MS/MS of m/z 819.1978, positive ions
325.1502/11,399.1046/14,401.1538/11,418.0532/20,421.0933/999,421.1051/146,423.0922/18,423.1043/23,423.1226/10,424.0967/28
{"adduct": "[2M+Na]+", "formula": "C19H18N4O4S", "instrument": "Bruker timsTOF Pro 2", "collision_energy": "20 eV", "ccs": "290.6"}
